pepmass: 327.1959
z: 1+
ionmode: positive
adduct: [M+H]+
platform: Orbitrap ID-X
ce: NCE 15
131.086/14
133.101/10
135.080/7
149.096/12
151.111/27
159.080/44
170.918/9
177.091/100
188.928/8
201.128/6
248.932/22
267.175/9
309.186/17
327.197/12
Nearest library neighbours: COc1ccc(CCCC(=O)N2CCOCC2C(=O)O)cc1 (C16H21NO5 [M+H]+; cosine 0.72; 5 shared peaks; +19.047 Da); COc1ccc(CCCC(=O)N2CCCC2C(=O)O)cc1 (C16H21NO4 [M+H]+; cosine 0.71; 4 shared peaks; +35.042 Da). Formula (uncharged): C21H26O3. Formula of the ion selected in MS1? C21H27O3+. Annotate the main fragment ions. 177.091 C11H13O2+, 159.080 C11H11O+, 151.111 C10H15O+. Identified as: Acitretin. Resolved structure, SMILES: COc1cc(C)c(C=CC(C)=CC=CC(C)=CC(=O)O)c(C)c1C.
